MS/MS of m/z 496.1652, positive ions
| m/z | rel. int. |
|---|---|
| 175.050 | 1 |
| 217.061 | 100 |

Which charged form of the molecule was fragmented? [M+NH4]+. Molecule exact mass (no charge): 478.1311. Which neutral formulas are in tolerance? C30H20F2N2S (-0.3 ppm), C24H28ClFN2OS2 (-0.4 ppm), C24H22N4O5S (+0.6 ppm); 197 CHNOPSFCl formulas within 5 ppm. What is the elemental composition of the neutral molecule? C24H22N4O5S. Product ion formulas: 217.061 C11H9N2O3+. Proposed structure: Cc1ccc(NC(=O)CCn2c(=O)[nH]c(=O)c3ccccc32)cc1NS(=O)(=O)c1ccccc1. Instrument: Orbitrap ID-X. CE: NCE 20.
